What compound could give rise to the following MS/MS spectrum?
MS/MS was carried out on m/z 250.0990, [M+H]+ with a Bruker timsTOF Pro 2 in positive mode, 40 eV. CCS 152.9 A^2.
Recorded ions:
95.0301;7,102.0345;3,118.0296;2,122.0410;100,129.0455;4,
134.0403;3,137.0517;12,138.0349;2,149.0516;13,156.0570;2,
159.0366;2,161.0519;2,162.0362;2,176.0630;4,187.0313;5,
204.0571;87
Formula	C12H12FN3O2
Groups	ester, aniline nitrogen, benzene ring, imidazole, aryl fluoride
Name	ethyl 5-amino-1-(2-fluorophenyl)-1H-imidazole-4-carboxylate
Smiles	c1ccc(-n2cnc(C(=O)OCC)c2N)c(F)c1
